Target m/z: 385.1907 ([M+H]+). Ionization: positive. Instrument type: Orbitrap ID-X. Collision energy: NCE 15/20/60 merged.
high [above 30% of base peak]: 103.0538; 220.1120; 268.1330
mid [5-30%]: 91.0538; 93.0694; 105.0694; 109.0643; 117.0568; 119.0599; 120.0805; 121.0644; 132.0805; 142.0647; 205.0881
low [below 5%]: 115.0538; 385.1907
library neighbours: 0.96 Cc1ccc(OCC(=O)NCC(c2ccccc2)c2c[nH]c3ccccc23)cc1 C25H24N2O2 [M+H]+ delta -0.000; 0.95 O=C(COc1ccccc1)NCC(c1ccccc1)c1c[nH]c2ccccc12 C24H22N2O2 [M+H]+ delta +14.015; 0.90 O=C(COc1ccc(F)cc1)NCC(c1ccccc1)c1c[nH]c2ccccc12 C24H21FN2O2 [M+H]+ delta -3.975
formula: C25H24N2O2
fragments: 268.1330 C17H18NO2+; 220.1120 C16H14N+; 132.0805 C9H10N+; 121.0644 C8H9O+; 109.0643 C7H9O+; 105.0694 C8H9+; 103.0538 C8H7+; 91.0538 C7H7+
rdbe: 15
smiles: Cc1cccc(OCC(=O)NCC(c2ccccc2)c2c[nH]c3ccccc23)c1
